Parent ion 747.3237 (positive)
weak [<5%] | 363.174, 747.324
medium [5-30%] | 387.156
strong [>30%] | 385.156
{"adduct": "[2M+Na]+", "formula": "C19H26N2O3S", "instrument": "Bruker timsTOF Pro 2", "collision_energy": "20 eV", "ccs": "273.1"}
